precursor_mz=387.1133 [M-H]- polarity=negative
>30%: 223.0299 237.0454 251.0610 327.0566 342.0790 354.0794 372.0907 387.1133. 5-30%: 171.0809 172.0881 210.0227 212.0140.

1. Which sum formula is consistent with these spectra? C18H20N4O4S
2. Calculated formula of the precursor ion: C18H19N4O4S-
3. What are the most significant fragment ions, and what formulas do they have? 372.0907 C17H16N4O4S-; 354.0794 C17H14N4O3S-; 327.0566 C15H11N4O3S-; 251.0610 C10H11N4O2S-; 237.0454 C9H9N4O2S-
4. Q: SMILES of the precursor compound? COc1ccc(C2CN(c3nc4cc(S(N)(=O)=O)ccc4[nH]3)CCO2)cc1
5. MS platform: Bruker timsTOF Pro 2
6. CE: 40 eV
7. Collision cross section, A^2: 200.8
